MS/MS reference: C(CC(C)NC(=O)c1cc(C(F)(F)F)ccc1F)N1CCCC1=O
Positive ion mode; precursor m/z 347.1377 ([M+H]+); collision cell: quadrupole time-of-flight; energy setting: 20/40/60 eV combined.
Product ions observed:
- S over 30%: 98.061, 140.108, 191.012, 347.139
- M 5 to 30%: 86.061, 139.124, 163.017, 262.086
- W up to 5%: 70.066, 234.055, 327.132
Collision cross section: 177.1
